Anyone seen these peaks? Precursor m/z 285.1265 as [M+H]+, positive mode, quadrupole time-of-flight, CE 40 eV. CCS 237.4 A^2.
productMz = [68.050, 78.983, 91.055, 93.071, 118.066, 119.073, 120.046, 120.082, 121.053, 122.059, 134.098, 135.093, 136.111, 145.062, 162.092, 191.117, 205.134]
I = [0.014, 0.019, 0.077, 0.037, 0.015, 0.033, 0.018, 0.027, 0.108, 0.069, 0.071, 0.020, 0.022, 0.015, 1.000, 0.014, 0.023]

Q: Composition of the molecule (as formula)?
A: C13H20N2O3S
Q: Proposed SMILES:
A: Cc1cc(C(=O)NCCS(C)(=O)=O)c(C)n1C1CC1
Q: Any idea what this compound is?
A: 1-cyclopropyl-N-(2-methanesulfonylethyl)-2,5-dimethyl-1H-pyrrole-3-carboxamide
